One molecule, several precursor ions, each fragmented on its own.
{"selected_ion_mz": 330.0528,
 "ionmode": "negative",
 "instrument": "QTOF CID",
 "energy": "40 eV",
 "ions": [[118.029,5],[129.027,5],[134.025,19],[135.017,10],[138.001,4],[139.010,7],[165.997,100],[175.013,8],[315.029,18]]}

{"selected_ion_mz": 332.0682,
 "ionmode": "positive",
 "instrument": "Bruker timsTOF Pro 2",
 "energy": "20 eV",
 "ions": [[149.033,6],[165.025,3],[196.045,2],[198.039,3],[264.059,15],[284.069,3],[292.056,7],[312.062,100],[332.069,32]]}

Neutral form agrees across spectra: 331.0601 from 330.0528 as [M-H]-, 331.0609 from 332.0682 as [M+H]+.
Which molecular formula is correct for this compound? C13H12F3N3O2S. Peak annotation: from the [M+H]+ precursor, 312.062 C13H12F2N3O2S+; 292.056 C13H11FN3O2S+; 264.059 C12H11FN3OS+; 149.033 C5H4F3N2+. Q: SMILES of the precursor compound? CS(=O)c1cccc(NC(=O)Cn2ccc(C(F)(F)F)n2)c1.
